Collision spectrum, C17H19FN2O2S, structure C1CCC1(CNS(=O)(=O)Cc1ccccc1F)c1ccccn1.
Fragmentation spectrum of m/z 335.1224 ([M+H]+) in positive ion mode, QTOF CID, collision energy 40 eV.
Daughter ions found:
small: 144.0818,118.0658,117.0579,83.0305 | medium: 146.0974,134.0973,106.0662 | large: 109.0458 [C7H6F+]
